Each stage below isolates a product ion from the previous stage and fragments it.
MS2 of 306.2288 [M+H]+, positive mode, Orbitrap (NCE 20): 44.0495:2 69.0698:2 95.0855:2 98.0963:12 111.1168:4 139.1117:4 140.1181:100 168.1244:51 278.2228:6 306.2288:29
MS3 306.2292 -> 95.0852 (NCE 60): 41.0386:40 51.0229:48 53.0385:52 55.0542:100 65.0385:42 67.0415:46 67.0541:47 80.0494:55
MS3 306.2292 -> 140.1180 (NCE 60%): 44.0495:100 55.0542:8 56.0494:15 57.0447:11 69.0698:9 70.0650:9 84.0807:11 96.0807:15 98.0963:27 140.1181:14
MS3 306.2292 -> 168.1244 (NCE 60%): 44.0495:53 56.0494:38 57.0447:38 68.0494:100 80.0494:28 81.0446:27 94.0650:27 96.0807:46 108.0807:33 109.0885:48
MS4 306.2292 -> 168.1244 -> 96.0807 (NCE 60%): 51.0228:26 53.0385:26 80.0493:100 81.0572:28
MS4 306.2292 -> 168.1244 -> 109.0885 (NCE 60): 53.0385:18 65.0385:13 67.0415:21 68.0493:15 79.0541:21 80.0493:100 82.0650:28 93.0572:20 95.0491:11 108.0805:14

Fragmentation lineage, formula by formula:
C16H28N5O+ -(C9H17N5O)-> C7H11+
C16H28N5O+ -(C9H14O)-> C7H14N5+ -(CH4N4)-> C6H10N+
C16H28N5O+ -(C9H14O)-> C7H14N5+ -(H3N4)-> C7H11N+
{"formula": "C16H27N5O", "smiles": "CC1CCCCC1CC(=O)N1CCCC(Cc2nn[nH]n2)C1"}
